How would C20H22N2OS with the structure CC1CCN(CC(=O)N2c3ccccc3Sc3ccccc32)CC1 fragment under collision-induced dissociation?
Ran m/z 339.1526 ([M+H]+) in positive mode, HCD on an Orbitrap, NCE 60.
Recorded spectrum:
peak_mz = [44.049,69.070,70.065,112.112]
abundance = [0.12,0.08,0.25,1.00]
